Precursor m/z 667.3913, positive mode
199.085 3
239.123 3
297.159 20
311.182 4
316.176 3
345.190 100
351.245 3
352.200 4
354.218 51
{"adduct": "[2M+Na]+", "formula": "C16H26N4O3", "precursor_ion": "C32H52N8NaO6+", "fragments": "345.190 C16H26N4NaO3+", "smiles": "CC1(C)CC(C(=O)N2CCC(n3cn[nH]c3=O)CC2)C(C)(C)O1", "instrument": "Bruker timsTOF Pro 2", "collision_energy": "stepped 20/40/60 eV", "ccs": "251.1"}
